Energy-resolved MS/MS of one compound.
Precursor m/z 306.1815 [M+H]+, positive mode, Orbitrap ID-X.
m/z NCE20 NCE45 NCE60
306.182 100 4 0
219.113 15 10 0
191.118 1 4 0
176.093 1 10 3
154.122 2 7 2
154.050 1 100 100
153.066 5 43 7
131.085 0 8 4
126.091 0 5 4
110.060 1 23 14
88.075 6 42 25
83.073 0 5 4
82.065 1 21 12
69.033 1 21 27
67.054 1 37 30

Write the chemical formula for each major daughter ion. 219.113 C12H15N2O2+; 153.066 C7H9N2O2+; 110.060 C6H8NO+; 88.075 C4H10NO+; 82.065 C5H8N+; 69.033 C4H5O+; 67.054 C5H7+
What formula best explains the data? C16H23N3O3
What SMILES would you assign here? O=C(NCC1(N2CCOCC2)CCC1)c1cc(C2CC2)on1
